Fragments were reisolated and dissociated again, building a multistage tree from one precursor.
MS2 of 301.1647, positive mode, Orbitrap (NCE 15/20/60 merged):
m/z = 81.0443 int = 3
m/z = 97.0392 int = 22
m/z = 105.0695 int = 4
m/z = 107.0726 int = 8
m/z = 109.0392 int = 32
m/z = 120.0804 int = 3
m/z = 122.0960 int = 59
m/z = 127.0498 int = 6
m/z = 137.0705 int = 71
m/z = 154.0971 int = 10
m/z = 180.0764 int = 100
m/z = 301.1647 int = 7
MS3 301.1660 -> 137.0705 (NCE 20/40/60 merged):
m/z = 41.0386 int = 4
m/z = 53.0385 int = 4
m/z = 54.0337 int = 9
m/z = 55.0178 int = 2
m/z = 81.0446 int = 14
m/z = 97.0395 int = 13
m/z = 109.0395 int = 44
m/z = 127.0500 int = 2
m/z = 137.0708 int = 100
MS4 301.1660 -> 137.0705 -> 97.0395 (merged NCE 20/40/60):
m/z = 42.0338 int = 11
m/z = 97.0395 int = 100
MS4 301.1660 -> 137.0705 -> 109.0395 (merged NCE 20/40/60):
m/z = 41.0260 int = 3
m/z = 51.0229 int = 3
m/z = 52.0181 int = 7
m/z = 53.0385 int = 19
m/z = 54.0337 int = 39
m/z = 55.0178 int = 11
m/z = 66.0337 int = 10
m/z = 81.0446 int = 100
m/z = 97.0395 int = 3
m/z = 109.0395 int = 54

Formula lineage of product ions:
C16H21N4O2+ -(C9H12N2O)-> C7H9N2O+ -(C3H4)-> C4H5N2O+
C16H21N4O2+ -(C9H12N2O)-> C7H9N2O+ -(C2H4)-> C5H5N2O+
How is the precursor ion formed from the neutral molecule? [M+H]+
Which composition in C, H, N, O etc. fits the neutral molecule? C16H20N4O2
What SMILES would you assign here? Cc1ccc(NC(=O)NCCCn2ncccc2=O)c(C)c1
